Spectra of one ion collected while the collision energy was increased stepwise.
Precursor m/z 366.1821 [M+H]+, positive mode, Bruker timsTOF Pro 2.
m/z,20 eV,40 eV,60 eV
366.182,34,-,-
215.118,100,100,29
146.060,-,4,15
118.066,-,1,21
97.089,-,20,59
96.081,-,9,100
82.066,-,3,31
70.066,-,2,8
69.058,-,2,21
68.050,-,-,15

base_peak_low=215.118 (C13H15N2O+); base_peak_high=96.081 (C6H10N+)
- Determine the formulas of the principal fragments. 215.118 C13H15N2O+, 146.060 C9H8NO+, 118.066 C8H8N+, 97.089 C6H11N+, 96.081 C6H10N+, 82.066 C5H8N+, 69.058 C4H7N+, 68.050 C4H6N+
- Write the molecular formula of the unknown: C21H23N3O3
- Assigned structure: COc1ccc(NC(=O)C2CCCN2CCOc2cccc(C#N)c2)cc1
